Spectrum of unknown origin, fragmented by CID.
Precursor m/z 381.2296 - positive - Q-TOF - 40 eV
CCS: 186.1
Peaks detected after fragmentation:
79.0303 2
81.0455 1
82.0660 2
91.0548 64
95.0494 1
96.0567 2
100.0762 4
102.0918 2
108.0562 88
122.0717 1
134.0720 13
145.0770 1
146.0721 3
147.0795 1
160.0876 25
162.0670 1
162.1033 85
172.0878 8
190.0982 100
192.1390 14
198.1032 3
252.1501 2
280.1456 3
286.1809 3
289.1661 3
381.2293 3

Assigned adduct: [M+H]+. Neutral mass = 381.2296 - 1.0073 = 380.2223 Da.
There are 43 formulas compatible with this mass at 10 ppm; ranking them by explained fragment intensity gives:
C15H28N10S +1.1 ppm, 100%
C20H33N2O3P -1.5 ppm, 100%
C22H28N4O2 +2.9 ppm, 100%
C12H26F2N10O2 +3.9 ppm, 100%
Fragment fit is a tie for C22H28N4O2 and C15H28N10S. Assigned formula C22H28N4O2 (+2.9 ppm, RDBE 11).
Breaking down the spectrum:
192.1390 C12H18NO+, loss of C10H11N3O
190.0982 C10H12N3O+, loss of C12H17NO
162.1033 C9H12N3+, loss of C13H17NO2
160.0876 C9H10N3+, loss of C13H19NO2
134.0720 C7H8N3+, loss of C15H21NO2
108.0562 C5H6N3+, loss of C17H23NO2
91.0548 C7H7+, loss of C15H22N4O2; benzyl/tropylium
Suggested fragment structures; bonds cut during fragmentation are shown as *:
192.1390 *N1CCC(COCc2ccccc2)C1
190.0982 *C(=O)C1CCN(c2cnccn2)CC1
162.1033 *C1CCN(c2cnccn2)CC1
160.0876 *C1CCN(c2cnccn2)CC1
Assigned: 2-(4-{3-[(benzyloxy)methyl]pyrrolidine-1-carbonyl}piperidin-1-yl)pyrazine / C22H28N4O2 / O=C(C1CCN(c2cnccn2)CC1)N1CCC(COCc2ccccc2)C1
Stereo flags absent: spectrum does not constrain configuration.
